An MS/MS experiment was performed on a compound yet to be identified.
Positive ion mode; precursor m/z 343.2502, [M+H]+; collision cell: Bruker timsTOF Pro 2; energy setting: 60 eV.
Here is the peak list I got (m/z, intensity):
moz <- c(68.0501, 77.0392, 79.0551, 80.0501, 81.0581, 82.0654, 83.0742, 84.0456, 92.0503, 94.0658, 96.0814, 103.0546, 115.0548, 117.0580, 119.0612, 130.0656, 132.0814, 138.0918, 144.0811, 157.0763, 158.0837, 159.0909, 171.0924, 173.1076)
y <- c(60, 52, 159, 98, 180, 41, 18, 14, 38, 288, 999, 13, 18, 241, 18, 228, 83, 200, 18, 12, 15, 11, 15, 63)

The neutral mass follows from [M+H]+ as 343.2502 - 1.0073 = 342.2429 Da.
Within 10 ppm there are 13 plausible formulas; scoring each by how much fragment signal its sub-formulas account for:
C17H31FN4O2 -0.5 ppm, 82%
C18H35N2O2P -2.0 ppm, 82%
C20H30N4O +2.8 ppm, 98%
C17H34N4OS -7.0 ppm, 73%
C13H27FN10 +7.3 ppm, 79%
The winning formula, C20H30N4O, shows a +2.8 ppm deviation and RDBE 8.
Peak-by-peak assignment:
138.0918 C8H12NO+, loss of C12H19N3
132.0814 C9H10N+, loss of C11H21N3O
130.0656 C9H8N+, loss of C11H23N3O
117.0580 C8H7N+, loss of C12H24N3O
96.0814 C6H10N+, loss of C14H21N3O
94.0658 C6H8N+, loss of C14H23N3O
81.0581 C5H7N+, loss of C15H24N3O
80.0501 C5H6N+, loss of C15H25N3O
79.0551 C6H7+, loss of C14H24N4O
Fragment-to-structure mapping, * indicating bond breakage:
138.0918 *Cc1ncc(C(C)(C)C)o1
96.0814 *CC1CCN(C)C1*
81.0581 *C1CCN(C)C1*
80.0501 *c1cccnc1
Best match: CN(Cc1ncc(C(C)(C)C)o1)CC1CCN(C)C1c1cccnc1 [C20H30N4O]
Heads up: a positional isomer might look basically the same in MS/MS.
